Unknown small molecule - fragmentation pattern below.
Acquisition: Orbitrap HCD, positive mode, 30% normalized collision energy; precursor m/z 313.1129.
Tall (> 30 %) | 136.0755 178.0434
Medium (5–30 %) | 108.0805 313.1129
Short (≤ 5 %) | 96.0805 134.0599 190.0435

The [M+H]+ assignment implies a neutral mass of 313.1129 - 1.0073 = 312.1056 Da.
How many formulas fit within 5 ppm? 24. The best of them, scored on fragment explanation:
C13H17FN4O2S 0.0 ppm, 100%
C10H15F3N4O4 +3.5 ppm, 98%
C16H16N4OS +3.7 ppm, 100%
C15H18ClFN2O2 +4.9 ppm, 100%
C16H16N4OS or C13H17FN4O2S? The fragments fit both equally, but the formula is C16H16N4OS (+3.7 ppm, RDBE 11).
Going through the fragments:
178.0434 C8H8N3S+, loss of C8H9NO
136.0755 C8H10NO+, loss of C8H7N3S
134.0599 C8H8NO+, loss of C8H9N3S
108.0805 C7H10N+, loss of C9H7N3OS
Conclusion: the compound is Cc1ccc(C)n1CC(=O)Nc1nc(-c2ccccn2)cs1, formula C16H16N4OS.
